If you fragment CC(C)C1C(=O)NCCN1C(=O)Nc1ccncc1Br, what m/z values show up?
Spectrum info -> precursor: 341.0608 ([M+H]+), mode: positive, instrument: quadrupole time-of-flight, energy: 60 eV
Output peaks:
198.950 999
120.032 531
172.971 378
87.056 235
119.024 226
92.037 219
70.030 123
94.053 117
94.030 84
173.955 53
141.103 48
113.072 41
71.061 39
93.045 39
72.082 37
99.056 37
83.050 36
91.030 30
98.097 29
Ion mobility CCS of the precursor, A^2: 171.8
